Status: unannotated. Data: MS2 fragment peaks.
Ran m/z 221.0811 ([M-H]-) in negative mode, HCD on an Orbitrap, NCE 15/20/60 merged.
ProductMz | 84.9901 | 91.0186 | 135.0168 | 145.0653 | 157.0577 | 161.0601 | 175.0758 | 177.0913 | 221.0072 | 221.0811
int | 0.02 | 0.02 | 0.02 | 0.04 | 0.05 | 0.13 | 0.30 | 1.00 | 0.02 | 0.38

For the [M-H]- case the neutral comes to 221.0811 + 1.0073 = 222.0884 Da.
5 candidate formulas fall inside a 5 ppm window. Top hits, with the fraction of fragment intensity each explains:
C7H15ClN4O2 +0.1 ppm, 0%
C6H15N4O3P +0.9 ppm, 11%
C13H15FS +2.4 ppm, 0%
C10H16F2OS -2.8 ppm, 0%
C12H14O4 -3.7 ppm, 94%
Chosen: C12H14O4. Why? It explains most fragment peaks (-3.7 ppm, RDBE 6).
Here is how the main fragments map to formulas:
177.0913 C11H13O2-, loss of carbon dioxide (CO2)
175.0758 C11H11O2-, loss of formic acid (or H2O + CO) (CH2O2)
161.0601 C10H9O2-, loss of C2H4O2
145.0653 C10H9O-, loss of C2H4O3
Matched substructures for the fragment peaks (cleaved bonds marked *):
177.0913 *C1(c2ccc(O)cc2)CCOCC1
175.0758 *C1(c2ccc(O)cc2)CCOCC1
The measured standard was 4-(4-hydroxyphenyl)oxane-4-carboxylic acid (C12H14O4), SMILES C1CC(C(=O)O)(c2ccc(O)cc2)CCO1.
